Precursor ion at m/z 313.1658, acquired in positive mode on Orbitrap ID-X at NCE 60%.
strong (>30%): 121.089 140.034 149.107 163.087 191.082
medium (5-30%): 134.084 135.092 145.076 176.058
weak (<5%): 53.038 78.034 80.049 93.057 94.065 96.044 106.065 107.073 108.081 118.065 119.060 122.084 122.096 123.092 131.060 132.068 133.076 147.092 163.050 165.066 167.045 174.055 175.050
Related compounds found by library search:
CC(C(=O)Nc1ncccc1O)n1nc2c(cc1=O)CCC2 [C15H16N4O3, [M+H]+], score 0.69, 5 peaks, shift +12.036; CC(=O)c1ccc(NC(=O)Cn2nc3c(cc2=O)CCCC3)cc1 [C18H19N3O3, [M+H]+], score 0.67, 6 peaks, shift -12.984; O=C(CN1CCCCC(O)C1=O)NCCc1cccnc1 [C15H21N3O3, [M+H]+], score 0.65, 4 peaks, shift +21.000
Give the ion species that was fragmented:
[M+H]+
Neutral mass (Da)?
312.1586
Which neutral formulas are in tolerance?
C17H20N4O2 (-0.3 ppm), C14H29FO2S2 (-2.5 ppm), C12H20F4N4O (+3.8 ppm), C16H24O6 (+4.0 ppm); 17 CHNOPSFCl formulas within 5 ppm
Top-ranked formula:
C17H20N4O2
Assign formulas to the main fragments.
191.082 C10H11N2O2+; 176.058 C9H8N2O2+; 163.087 C9H11N2O+; 149.107 C9H13N2+; 147.092 C9H11N2+; 145.076 C9H9N2+; 135.092 C8H11N2+; 134.084 C8H10N2+
Functional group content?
carboxylic acid, pyridine, piperazine
What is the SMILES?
CCc1cc(N2CCN(c3ccc(C(=O)O)cn3)CC2)ccn1
